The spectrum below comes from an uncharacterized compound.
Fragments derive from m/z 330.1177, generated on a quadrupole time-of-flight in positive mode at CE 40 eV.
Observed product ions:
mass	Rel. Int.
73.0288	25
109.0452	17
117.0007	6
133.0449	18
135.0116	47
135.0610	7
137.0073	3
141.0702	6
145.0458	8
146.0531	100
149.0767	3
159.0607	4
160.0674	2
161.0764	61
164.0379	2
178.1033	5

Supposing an [M+H]+ ion, M works out to 330.1177 - 1.0073 = 329.1104 Da.
Taking C15H20FNO4S from the 55 candidates at 10 ppm (+2.2 ppm error, RDBE 6).
Key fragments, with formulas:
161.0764 C11H10F+, loss of C4H11NO4S
146.0531 C10H7F+, loss of C5H14NO4S
135.0116 C4H7O3S+, loss of C11H14FNO
133.0449 C9H6F+, loss of C6H15NO4S
109.0452 C7H6F+, loss of C8H15NO4S; fluorobenzyl
Structural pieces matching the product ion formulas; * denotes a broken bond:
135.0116 *C(=O)CCS(C)(=O)=O
109.0452 *C(*)c1ccc(F)cc1
Spectrum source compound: CS(=O)(=O)CCC(=O)NCC1CCOC1c1ccc(F)cc1, C15H20FNO4S.
